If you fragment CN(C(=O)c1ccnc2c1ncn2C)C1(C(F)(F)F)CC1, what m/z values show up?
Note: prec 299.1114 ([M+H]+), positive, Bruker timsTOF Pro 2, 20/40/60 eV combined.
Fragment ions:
Peak m/z     I
160.0517     100
132.0566     89
299.1117     55
105.0456     8
91.0295      7
178.0621     7
150.0675     7
78.0344      3
Ion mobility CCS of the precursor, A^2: 160.0
